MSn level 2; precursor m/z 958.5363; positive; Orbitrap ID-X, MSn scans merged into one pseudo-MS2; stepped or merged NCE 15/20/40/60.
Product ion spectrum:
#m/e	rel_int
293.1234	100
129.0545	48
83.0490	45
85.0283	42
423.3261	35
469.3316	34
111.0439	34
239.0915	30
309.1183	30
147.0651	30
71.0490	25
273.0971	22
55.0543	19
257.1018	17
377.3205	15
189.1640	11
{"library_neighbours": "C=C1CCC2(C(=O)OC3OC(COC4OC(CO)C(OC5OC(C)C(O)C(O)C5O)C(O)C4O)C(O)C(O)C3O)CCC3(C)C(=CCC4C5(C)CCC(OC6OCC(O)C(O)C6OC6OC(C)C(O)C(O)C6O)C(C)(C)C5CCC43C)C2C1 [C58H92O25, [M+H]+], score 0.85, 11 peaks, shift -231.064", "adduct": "[M+NH4]+", "neutral_mass": "940.5032", "formula": "C48H76O18", "class": "Terpene glycosides", "smiles": "CC1CCC2(C(=O)O)CCC3(C(=O)O)C(=CCC4C5(C)CCC(OC6OC(CO)C(O)C(OC7OC(C)C(OC8OC(C)C(O)C(O)C8O)C(O)C7O)C6O)C(C)(C)C5CCC43C)C2C1C"}
